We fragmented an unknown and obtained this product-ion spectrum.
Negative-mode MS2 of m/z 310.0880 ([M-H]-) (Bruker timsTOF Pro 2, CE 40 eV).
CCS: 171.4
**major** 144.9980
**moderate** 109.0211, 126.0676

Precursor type [M-H]-; M(neutral) = 310.0880 + 1.0073 = 311.0953 Da.
Formula: C13H15ClFN5O, +1.2 ppm, RDBE 8 (one of 50 candidates at 10 ppm).
With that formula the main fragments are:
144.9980 C5H3ClFN2-, loss of C8H11N3O
126.0676 C5H8N3O-, loss of C8H6ClFN2
109.0211 C5H2FN2-, loss of C8H12ClN3O
Cleavage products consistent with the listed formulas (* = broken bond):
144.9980 *Nc1c(F)cncc1Cl
109.0211 *Nc1c(*)cncc1F
Structure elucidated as COCc1nc2n(n1)CC(Nc1c(F)cncc1Cl)CC2; its formula is C13H15ClFN5O.
